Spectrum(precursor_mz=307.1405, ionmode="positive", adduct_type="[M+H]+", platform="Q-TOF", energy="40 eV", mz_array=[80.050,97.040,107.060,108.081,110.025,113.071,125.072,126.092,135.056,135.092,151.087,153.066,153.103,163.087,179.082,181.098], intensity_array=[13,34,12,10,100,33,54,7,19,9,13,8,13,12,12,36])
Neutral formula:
C14H18N4O4
Structural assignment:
CCn1cc(OC2COCC2NC(=O)c2nocc2C)cn1
